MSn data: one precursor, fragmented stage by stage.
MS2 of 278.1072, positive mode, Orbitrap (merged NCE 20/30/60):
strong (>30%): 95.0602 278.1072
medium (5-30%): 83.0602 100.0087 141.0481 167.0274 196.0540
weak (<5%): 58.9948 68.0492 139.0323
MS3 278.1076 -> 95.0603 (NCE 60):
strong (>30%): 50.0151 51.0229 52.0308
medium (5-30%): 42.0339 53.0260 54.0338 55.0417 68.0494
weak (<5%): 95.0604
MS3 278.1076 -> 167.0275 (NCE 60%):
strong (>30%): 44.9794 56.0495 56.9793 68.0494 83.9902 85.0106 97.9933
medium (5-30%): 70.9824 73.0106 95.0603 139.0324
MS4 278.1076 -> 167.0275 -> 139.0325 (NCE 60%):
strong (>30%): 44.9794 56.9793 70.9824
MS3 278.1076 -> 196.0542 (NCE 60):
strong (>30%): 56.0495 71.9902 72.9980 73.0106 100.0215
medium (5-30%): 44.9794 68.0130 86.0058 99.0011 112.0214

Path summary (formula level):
C12H16N5OS+ -(C7H9N3OS)-> C5H7N2+
C12H16N5OS+ -(C5H9N3)-> C7H7N2OS+ -(CO)-> C6H7N2S+
C12H16N5OS+ -(C4H6N2)-> C8H10N3OS+
ADDUCT	[M+H]+
FORMULA	C12H15N5OS
SMILES	Cn1nccc1CNC(=O)c1cnc(NC2CC2)s1
